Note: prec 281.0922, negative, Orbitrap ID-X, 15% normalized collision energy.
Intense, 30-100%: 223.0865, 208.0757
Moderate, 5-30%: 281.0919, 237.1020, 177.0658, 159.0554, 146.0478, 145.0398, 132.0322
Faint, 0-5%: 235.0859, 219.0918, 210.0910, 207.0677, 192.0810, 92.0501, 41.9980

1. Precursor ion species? [M-H]-
2. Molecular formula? C16H14N2O3
3. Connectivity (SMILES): O=C(O)COc1nn(Cc2ccccc2)c2ccccc12
4. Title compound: bendazac
